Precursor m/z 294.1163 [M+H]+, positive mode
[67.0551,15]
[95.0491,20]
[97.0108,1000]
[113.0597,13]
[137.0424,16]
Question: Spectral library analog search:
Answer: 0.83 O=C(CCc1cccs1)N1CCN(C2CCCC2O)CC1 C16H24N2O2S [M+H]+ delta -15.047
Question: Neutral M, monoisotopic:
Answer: 293.1086
Question: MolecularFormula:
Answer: C15H19NO3S
Question: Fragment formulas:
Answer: 97.0108 C5H5S+
Question: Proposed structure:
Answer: C=CCN(Cc1cccs1)C(=O)C1CCC(C(=O)O)C1
Question: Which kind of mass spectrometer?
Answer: Bruker timsTOF Pro 2
Question: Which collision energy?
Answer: 40 eV
Question: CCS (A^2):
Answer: 163.4
